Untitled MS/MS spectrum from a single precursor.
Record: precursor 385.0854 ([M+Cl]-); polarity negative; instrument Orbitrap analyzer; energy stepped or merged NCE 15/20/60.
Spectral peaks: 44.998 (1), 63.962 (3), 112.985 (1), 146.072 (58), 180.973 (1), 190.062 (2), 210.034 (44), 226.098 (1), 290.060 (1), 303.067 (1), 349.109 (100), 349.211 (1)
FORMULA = C14H18N6O3S
SMILES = c1(C)nn(C)c2ncc(S(=O)(=O)Nc3cnn(CCOC)c3)cc12
